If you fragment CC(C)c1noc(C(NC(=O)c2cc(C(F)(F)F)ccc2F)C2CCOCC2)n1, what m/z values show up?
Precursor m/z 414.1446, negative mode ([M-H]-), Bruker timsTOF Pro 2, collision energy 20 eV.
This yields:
m/z 163.0180 intensité 10 "C7H3F4-"
m/z 181.0624 intensité 56
m/z 252.0653 intensité 17
m/z 282.0751 intensité 12 "C14H11F3NO2-"
m/z 297.0861 intensité 11 "C14H12F3N2O2-"
m/z 298.0722 intensité 3
m/z 302.0817 intensité 4
m/z 309.0735 intensité 7
m/z 325.0814 intensité 100
m/z 394.1391 intensité 3 "C19H19F3N3O3-"
m/z 414.1453 intensité 97 "C19H20F4N3O3-"
Ion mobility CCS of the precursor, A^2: 199.1
